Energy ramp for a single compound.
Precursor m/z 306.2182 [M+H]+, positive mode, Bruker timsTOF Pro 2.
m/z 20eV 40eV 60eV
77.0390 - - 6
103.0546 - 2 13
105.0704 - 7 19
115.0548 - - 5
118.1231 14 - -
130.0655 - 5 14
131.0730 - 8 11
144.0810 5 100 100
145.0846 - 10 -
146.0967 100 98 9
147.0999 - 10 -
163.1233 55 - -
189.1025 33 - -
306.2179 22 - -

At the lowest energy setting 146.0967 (C10H12N+) is the base peak; at the highest, 144.0810 (C10H10N+) is.
{"fragments": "189.1025 C11H13N2O+, 163.1233 C10H15N2+, 146.0967 C10H12N+, 144.0810 C10H10N+, 131.0730 C9H9N+, 130.0655 C9H8N+, 118.1231 C6H16NO+, 105.0704 C8H9+", "formula": "C17H27N3O2", "name": "3-(1-hydroxyhexan-3-yl)-1-(2-methyl-1,2,3,4-tetrahydroisoquinolin-4-yl)urea", "smiles": "CCCC(CCO)NC(=O)NC1CN(C)Cc2ccccc21"}
